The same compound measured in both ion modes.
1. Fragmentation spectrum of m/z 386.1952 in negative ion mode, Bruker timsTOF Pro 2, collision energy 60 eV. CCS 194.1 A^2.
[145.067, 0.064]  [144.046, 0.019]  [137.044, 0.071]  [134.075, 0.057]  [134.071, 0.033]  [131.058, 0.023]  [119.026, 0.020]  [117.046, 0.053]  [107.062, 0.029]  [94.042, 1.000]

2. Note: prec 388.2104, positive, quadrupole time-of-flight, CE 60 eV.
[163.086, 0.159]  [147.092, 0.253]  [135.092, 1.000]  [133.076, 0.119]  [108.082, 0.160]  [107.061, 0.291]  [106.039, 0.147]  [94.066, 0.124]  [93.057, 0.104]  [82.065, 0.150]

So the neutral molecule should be 387.2025 from 386.1952 as [M-H]-, 387.2031 from 388.2104 as [M+H]+.
formula: C18H25N7O3
fragments: from the [M+H]+ precursor, 163.086 C9H11N2O+; 147.092 C9H11N2+; 135.092 C8H11N2+; 108.082 C7H10N+; 107.061 C6H7N2+
smiles: c1nn(C)c(C)c1C1C(CNc2cncc(C(N)=O)n2)CC(=O)N1CCOC
